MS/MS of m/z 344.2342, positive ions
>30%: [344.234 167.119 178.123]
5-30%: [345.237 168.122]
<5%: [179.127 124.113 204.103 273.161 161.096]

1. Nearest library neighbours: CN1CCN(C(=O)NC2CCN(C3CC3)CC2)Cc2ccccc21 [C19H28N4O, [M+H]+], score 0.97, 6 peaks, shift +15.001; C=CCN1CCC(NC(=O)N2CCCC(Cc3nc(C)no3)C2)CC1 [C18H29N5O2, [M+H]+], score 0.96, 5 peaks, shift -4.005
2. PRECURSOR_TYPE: [M+H]+
3. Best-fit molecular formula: C20H29N3O2
4. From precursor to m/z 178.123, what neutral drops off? C9H14N2O
5. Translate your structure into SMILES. COc1ccc(C2CCN(C(=O)NC3CCN(C4CC4)CC3)C2)cc1
6. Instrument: Bruker timsTOF Pro 2
7. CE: 20 eV
8. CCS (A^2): 191.8
